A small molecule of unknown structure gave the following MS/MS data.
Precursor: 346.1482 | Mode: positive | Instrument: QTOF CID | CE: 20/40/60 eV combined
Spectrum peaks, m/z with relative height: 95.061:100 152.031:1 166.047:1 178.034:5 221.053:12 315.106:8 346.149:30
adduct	[M+H]+
precursor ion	C17H18F2N5O+
formula	C17H17F2N5O
rdbe	11
smiles	C(=O)(c1cc(C)n(-c2ccc(F)cc2F)n1)N(C)Cc1nccn1C
